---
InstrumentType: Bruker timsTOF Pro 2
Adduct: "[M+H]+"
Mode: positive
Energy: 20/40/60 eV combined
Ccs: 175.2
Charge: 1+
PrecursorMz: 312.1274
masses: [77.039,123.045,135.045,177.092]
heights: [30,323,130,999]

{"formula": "C15H21NO4S", "smiles": "CS(=O)(=O)C1CN(Cc2ccc3c(c2)OCCCCO3)C1"}
